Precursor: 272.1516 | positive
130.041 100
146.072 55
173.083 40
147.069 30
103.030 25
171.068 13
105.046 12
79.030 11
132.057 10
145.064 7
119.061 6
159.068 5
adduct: [M+H]+
formula: C14H17N5O
fragments: 173.083 C9H9N4+, 171.068 C9H7N4+, 159.068 C8H7N4+, 147.069 C7H7N4+, 132.057 C7H6N3+, 130.041 C7H4N3+, 105.046 C6H5N2+, 79.030 C4H3N2+
smiles: CCC1C(=O)N(C)CCN1c1ccc2nccnc2n1
instrument: Bruker timsTOF Pro 2
collision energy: 60 eV
ccs: 162.3
